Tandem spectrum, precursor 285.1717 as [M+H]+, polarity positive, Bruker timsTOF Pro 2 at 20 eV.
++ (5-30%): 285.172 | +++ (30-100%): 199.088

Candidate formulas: C16H20N4O (+2.5 ppm), C12H25FO6 (+3.2 ppm), C15H25ClN2O (-3.9 ppm), C11H26FN2O3P (-7.3 ppm), C13H24N4OS (-9.4 ppm); 16 CHNOPSFCl formulas within 10 ppm
What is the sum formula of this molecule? C16H20N4O
Which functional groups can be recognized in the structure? amide, primary amine, benzene ring, pyrrolidine, pyrazole
SMILES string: C(=O)(c1cnn(-c2ccccc2C)c1C)N1CCC(N)C1
